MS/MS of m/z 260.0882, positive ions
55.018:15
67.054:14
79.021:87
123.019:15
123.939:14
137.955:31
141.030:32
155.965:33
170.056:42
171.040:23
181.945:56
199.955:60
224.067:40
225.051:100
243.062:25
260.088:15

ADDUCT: [M+H]+
FORMULA: C9H13N3O6
PRECURSOR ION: C9H14N3O6+
FRAGMENTS: 243.062 C9H11N2O6+, 225.051 C9H9N2O5+, 224.067 C9H10N3O4+, 171.040 C6H7N2O4+, 170.056 C6H8N3O3+, 141.030 C5H5N2O3+, 123.019 C5H3N2O2+, 55.018 C3H3O+
RDBE: 5
NAME: Pyrazofurin
SMILES: NC(=O)c1n[nH]c(C2OC(CO)C(O)C2O)c1O
MAIN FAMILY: Streptomycetaceae
INSTRUMENT: Orbitrap ID-X
COLLISION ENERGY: merged NCE 15/20/60
